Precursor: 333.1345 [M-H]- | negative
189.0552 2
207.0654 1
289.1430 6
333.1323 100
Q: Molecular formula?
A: C18H22O6
Q: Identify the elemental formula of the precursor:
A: C18H21O6-
Q: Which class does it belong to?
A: Phenylpropanoids and polyketides / Macrolides and analogues
Q: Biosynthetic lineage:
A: Polyketides; Macrolides; Zearalenones
Q: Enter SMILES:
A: OC1CCC=Cc2cc(O)cc(O)c2C(=O)OC(C)CC=CC1O
Q: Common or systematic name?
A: aigialomycin D
Q: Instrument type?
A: Orbitrap ID-X
Q: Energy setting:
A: NCE 20%
